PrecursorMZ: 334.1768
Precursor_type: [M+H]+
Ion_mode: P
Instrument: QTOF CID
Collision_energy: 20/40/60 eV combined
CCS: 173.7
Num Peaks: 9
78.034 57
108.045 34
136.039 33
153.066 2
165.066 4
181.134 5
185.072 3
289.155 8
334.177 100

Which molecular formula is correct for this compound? C17H23N3O4
What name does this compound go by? (2R,5S)-5-[1-(3-methoxypyridine-2-carbonyl)piperidin-4-yl]oxolane-2-carboxamide
Elucidated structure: COc1cccnc1C(=O)N1CCC(C2CCC(C(N)=O)O2)CC1
